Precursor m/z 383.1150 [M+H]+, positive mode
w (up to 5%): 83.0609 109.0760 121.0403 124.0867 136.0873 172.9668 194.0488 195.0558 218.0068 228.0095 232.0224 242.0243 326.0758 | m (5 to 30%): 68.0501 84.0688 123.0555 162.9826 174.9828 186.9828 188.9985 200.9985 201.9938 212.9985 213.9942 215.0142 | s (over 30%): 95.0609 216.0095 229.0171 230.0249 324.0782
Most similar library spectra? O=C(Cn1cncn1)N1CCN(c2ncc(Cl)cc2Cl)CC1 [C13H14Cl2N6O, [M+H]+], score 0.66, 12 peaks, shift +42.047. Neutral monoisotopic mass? 382.1076. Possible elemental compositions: C16H20Cl2N6O (+0.4 ppm), C10H24ClFN4O6S (-3.1 ppm), C14H23F5O2S2 (+4.6 ppm), C9H22ClF2N6O4P (-5.1 ppm), C12H23F4N2O3PS (-6.8 ppm); 150 CHNOPSFCl formulas within 10 ppm. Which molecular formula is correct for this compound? C16H20Cl2N6O. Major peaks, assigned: 324.0782 C14H16Cl2N5+, 230.0249 C9H10Cl2N3+, 216.0095 C8H8Cl2N3+, 201.9938 C7H6Cl2N3+, 95.0609 C5H7N2+. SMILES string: CNC(C(=O)N1CCN(c2ncc(Cl)cc2Cl)CC1)c1cnn(C)c1. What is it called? 1-[4-(3,5-dichloropyridin-2-yl)piperazin-1-yl]-2-(1-methyl-1H-pyrazol-4-yl)-2-(methylamino)ethan-1-one. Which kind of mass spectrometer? Bruker timsTOF Pro 2. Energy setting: 40 eV. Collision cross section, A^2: 194.6.
